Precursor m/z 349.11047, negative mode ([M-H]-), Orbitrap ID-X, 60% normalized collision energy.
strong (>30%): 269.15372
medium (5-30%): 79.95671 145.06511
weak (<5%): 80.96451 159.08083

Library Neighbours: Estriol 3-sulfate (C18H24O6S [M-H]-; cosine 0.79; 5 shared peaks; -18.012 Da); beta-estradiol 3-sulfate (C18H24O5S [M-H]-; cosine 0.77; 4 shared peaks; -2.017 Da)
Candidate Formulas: C11H25ClF2N4S2 (+0.1 ppm), C19H15FN4O2 (-0.4 ppm), C13H20ClF5N2O (-2.0 ppm), C18H22O5S (-3.0 ppm); 48 CHNOPSFCl formulas within 5 ppm
Formula: C18H22O5S
Fragments: 269.15372 C18H21O2-, 79.95671 O3S-
Neutral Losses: O3S (sulfur trioxide) to 269.15372
Np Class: Terpenoids / Steroids / Estrane steroids
Name: Estrone sulfate
Smiles: CC12CCC3c4ccc(OS(=O)(=O)O)cc4CCC3C1CCC2=O
Main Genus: Homo
